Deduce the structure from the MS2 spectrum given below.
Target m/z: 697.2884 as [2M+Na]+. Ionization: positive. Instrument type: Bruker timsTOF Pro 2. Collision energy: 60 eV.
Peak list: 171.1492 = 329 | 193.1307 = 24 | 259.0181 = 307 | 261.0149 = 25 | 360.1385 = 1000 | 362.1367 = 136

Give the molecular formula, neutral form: C13H27N3O3S2
Annotated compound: 3,3-dipropyl-1-[2-(thiomorpholine-4-sulfonyl)ethyl]urea
Give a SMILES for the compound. CCCN(CCC)C(=O)NCCS(=O)(=O)N1CCSCC1
